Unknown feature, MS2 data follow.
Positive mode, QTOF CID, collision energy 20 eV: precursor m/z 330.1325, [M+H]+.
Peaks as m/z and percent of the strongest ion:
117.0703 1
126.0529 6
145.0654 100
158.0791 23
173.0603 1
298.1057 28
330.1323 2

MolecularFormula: C16H18F3NO3. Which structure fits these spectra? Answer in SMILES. C(C)(C(=O)N(CCOC)CC(F)(F)F)c1cc2ccccc2o1.
